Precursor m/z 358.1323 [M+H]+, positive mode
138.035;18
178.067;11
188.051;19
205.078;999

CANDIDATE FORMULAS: C17H25ClNO3P (-2.9 ppm), C15H13F2N9 (-3.3 ppm), C17H16FN5O3 (+3.7 ppm), C13H21F2NO8 (+4.2 ppm); 73 CHNOPSFCl formulas within 10 ppm
FORMULA: C17H16FN5O3
GROUPS: amide; benzene ring; pyrrolidine; aryl fluoride
SMILES: O=C(NC1CC1)c1noc(C2CCCN2c2nc3cc(F)ccc3o2)n1
INSTRUMENT: Bruker timsTOF Pro 2
COLLISION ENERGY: 40 eV
CCS: 183.7
